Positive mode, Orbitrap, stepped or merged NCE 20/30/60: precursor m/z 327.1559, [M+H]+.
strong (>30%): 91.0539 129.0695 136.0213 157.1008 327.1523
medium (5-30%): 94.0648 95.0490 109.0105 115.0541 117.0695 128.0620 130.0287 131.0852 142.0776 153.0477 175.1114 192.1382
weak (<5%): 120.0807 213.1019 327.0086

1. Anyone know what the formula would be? C16H18N6O2
2. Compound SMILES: COc1cnc(OC2CCN(c3ccc4nccn4n3)CC2)nc1
